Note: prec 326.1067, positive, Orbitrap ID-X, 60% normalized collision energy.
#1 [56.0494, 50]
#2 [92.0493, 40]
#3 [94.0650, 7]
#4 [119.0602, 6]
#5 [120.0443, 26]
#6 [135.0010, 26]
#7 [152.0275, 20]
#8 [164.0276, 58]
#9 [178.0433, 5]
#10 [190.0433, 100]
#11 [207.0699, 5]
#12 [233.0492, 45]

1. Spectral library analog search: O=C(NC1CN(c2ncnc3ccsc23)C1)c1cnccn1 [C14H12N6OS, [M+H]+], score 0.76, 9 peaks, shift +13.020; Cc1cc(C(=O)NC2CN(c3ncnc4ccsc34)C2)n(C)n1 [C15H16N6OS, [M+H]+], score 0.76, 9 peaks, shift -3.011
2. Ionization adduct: [M+H]+
3. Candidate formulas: C8H16F5N5OS (-0.5 ppm), C7H19Cl2F2N7O (-0.6 ppm), C16H15N5OS (-0.9 ppm), C18H16ClN3O (+3.8 ppm); 28 CHNOPSFCl formulas within 5 ppm
4. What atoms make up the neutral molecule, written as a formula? C16H15N5OS
5. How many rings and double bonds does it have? 12
6. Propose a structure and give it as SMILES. O=C(Cc1cccnc1)NC1CN(c2ncnc3ccsc23)C1
